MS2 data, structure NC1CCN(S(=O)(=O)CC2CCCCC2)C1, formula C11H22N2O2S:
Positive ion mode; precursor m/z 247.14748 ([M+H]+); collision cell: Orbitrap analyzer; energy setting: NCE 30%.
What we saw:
**s [30-100%]** 97.10120 [C7H13+], 55.05424 [C4H7+], 247.14794 [C11H23N2O2S+], 133.04314 [C4H9N2OS+], 70.06511 [C4H8N+], 87.09168 [C4H11N2+]
